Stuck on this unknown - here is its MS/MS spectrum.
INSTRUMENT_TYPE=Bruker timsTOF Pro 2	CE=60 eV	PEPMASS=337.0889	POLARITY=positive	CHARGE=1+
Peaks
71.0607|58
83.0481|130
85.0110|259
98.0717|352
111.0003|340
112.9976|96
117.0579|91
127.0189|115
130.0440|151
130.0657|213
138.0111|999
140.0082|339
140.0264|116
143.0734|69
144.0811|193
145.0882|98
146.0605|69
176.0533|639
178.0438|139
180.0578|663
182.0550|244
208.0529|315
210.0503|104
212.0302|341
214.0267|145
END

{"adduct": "[M+H]+", "formula": "C15H17ClN4OS", "smiles": "CCc1nnc(SC2CCCN(c3ccccc3Cl)C2=O)[nH]1"}
